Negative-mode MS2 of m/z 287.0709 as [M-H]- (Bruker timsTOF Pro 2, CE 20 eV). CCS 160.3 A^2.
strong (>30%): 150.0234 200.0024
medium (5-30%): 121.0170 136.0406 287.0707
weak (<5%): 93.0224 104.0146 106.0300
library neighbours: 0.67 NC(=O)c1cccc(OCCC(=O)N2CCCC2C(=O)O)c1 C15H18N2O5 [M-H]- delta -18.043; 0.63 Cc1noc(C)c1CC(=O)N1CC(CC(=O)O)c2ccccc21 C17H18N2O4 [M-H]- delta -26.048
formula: C11H16N2O5S
fragments: 200.0024 C7H6NO4S-; 150.0234 C4H8NO3S-; 136.0406 C7H6NO2-; 121.0170 C6H3NO2-; 106.0300 C6H4NO-
groups: phenol, methoxy, aniline nitrogen, sulfonamide, benzene ring, morpholine
smiles: c1ccc(OC)c(O)c1NS(=O)(=O)N1CCOCC1
name: N-(2-hydroxy-3-methoxyphenyl)morpholine-4-sulfonamide
